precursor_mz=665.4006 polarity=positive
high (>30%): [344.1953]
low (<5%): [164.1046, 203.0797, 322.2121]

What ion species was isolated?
[2M+Na]+
Exact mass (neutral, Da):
321.2052
Formula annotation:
C17H27N3O3
Can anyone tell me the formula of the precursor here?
C34H54N6NaO6+
What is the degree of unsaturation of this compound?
6
Can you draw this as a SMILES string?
CC1CC1N1CC(NC(=O)N2CCCC2C2CCCO2)CC1=O
Name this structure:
N-[1-(2-methylcyclopropyl)-5-oxopyrrolidin-3-yl]-2-(oxolan-2-yl)pyrrolidine-1-carboxamide
MS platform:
Bruker timsTOF Pro 2
Collision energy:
20/40/60 eV combined
Collision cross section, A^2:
257.6
